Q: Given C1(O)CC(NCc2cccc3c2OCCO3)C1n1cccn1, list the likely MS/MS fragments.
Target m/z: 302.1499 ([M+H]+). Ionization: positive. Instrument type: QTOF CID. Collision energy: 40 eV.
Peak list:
**intense (> 30 %)** 149.0604
**moderate (5–30 %)** 77.0386 / 91.0543 / 103.0545 / 105.0337
**faint (≤ 5 %)** 93.0701 / 107.0493 / 121.0651
CCS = 168.5
